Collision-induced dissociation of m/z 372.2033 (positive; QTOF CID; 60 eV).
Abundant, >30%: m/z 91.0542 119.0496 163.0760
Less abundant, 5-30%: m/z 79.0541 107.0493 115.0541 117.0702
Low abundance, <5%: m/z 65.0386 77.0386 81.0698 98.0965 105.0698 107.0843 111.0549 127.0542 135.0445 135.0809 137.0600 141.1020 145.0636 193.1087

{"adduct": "[M+H]+", "candidate_formulas": "C19H25N5O3 (+0.8 ppm), C16H34FNO3S2 (-1.1 ppm), C17H30N3O4P (-3.7 ppm), C19H25F4N3 (-6.6 ppm); 49 CHNOPSFCl formulas within 10 ppm", "formula": "C19H25N5O3", "smiles": "CC(NC(=O)N1CCCC(Cn2ccnn2)C1)c1ccc2c(c1)OCCO2"}
